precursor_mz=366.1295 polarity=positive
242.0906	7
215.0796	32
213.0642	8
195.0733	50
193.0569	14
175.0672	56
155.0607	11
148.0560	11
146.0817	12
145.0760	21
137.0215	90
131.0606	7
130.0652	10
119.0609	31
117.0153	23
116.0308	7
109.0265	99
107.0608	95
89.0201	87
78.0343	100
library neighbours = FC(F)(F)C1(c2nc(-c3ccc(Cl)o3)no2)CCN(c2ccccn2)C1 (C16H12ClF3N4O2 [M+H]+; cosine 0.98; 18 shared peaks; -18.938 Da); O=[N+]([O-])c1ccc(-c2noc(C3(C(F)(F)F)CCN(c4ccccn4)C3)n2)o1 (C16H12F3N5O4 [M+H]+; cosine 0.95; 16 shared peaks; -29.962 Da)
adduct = [M+H]+
formula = C15H14F3N7O
fragments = 195.0733 C10H9F2N2+, 109.0265 C4H4F3+, 107.0608 C6H7N2+, 89.0201 C4H3F2+, 78.0343 C5H4N+
groups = pyridine, pyrrolidine, trifluoromethyl
smiles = Cn1cc(-c2noc(C3(C(F)(F)F)CCN(c4ccccn4)C3)n2)nn1
name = 2-{3-[3-(1-methyl-1H-1,2,3-triazol-4-yl)-1,2,4-oxadiazol-5-yl]-3-(trifluoromethyl)pyrrolidin-1-yl}pyridine
instrument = Bruker timsTOF Pro 2
collision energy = 60 eV
ccs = 172.5
